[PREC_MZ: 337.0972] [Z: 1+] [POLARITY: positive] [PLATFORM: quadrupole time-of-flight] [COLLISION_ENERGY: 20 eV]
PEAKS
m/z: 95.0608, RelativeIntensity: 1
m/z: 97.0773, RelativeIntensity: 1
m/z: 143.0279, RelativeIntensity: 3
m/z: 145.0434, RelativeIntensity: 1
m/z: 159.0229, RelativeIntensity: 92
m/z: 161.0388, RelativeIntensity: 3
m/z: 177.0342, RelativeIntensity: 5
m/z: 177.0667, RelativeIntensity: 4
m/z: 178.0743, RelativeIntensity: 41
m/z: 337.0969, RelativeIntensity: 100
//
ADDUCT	[M+H]+
FORMULA	C14H16N4O4S
SMILES	Cc1nc(S(=O)(=O)N2CCCc3ccc([N+](=O)[O-])cc32)cn1C
